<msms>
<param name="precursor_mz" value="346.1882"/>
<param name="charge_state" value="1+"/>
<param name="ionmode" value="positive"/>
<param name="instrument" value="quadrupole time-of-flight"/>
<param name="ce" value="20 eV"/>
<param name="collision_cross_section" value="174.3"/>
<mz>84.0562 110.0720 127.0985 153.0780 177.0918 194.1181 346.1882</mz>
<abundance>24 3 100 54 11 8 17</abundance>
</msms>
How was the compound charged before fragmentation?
[M+H]+
Which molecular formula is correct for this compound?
C17H23N5O3
Annotation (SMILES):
CC(NC(=O)NCC(C)(C)c1ccc2c(c1)OCO2)c1nncn1C
